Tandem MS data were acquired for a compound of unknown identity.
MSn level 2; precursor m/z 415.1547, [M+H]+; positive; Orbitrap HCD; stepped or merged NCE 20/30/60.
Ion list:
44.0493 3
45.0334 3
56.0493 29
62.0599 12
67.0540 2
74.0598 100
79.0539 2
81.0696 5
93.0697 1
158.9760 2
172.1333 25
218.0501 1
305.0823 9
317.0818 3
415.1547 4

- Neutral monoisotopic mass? 414.1477
- Determine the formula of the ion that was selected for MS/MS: C20H29Cl2N2O3+
- Top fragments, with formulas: 305.0823 C13H19Cl2N2O2+, 172.1333 C9H18NO2+, 81.0696 C6H9+, 74.0598 C3H8NO+, 56.0493 C3H6N+
- Calculated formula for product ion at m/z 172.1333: C9H18NO2+
- Which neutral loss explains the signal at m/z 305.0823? C7H10O
- From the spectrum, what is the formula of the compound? C20H28Cl2N2O3
- How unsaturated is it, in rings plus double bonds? 7
- Groups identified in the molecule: urea, benzene ring, aryl chloride
- Enter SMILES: CC(C)(CNC(=O)N1CCOC2(CCOCC2)CC1)c1ccc(Cl)c(Cl)c1
